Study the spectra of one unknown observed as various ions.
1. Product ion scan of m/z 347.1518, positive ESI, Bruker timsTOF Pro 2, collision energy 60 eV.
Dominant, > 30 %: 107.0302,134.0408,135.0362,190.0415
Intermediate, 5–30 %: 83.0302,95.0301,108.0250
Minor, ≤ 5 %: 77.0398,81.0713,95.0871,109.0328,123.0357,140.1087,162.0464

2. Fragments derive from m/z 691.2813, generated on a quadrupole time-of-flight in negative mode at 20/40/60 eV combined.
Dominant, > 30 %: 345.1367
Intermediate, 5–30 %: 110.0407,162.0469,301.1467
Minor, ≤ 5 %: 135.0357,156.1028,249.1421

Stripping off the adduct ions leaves 346.1445 from 347.1518 as [M+H]+; 346.1443 from 691.2813 as [2M-H]-.
Give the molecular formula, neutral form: C17H19FN4O3
Annotate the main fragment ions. from the [2M-H]- precursor, 345.1367 C17H18FN4O3-, 162.0469 C8H5FN3-
SMILES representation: O=C(O)CCC1CCCCN1C(=O)c1cnn(-c2ccc(F)cc2)n1
